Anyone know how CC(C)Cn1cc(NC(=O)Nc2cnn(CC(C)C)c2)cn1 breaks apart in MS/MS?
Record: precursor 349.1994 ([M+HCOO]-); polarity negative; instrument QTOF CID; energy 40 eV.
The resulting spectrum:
137.072 100 C7H9N2O-
108.020 89 C4H2N3O-
138.104 64 C7H12N3-
107.012 63
81.034 32
164.085 25
164.080 16
164.088 7
CCS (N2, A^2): 197.9
